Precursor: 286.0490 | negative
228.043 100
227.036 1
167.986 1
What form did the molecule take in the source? [M-H]-
Neutral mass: 287.0561
Formulas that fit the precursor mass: C12H14ClNO5 (+0.8 ppm), C16H11F2NS (-6.1 ppm), C10H13ClF3NO3 (+9.3 ppm); 43 CHNOPSFCl formulas within 10 ppm
What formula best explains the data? C12H14ClNO5
Exercise: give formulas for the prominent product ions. 228.043 C10H11ClNO3-
Double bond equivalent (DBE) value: 6
Functional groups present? carboxylic acid, amide, methoxy, benzene ring, aryl chloride
Structure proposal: COC(C)C(=O)Nc1ccc(OCC(=O)O)c(Cl)c1
Substance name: 2-[2-chloro-4-(2-methoxypropanamido)phenoxy]acetic acid
Which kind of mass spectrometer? Bruker timsTOF Pro 2
Which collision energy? 20 eV
CCS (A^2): 175.4
